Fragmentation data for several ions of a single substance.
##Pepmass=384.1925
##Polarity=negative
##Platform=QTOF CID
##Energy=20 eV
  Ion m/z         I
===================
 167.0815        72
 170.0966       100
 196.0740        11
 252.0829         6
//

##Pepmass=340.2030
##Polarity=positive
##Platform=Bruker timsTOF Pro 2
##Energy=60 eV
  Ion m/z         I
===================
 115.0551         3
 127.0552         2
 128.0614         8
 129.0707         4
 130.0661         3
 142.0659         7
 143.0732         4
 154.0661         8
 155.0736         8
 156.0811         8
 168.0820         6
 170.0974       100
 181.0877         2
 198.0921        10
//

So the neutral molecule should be 339.1943 from 384.1925 as [M+HCOO]-; 339.1957 from 340.2030 as [M+H]+.
FORMULA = C20H25N3O2
FRAGMENTS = from the [M+H]+ precursor, 198.0921 C13H12NO+, 170.0974 C12H12N+, 156.0811 C11H10N+, 155.0736 C11H9N+, 154.0661 C11H8N+
SMILES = Cc1nc2ccccc2c(C)c1CC(=O)N(CC(N)=O)C1CCCC1
NAME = N-(carbamoylmethyl)-N-cyclopentyl-2-(2,4-dimethylquinolin-3-yl)acetamide
